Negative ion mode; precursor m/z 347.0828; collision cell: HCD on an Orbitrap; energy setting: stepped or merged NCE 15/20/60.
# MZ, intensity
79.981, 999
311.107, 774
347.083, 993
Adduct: [M+Cl]-
Formula: C14H20N2O4S
Smiles: Cc1cc(S(N)(=O)=O)cc(C(=O)NCC2CCCO2)c1C
